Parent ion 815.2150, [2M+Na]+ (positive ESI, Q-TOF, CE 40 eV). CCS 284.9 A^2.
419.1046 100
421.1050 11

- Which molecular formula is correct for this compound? C21H20N2O4S
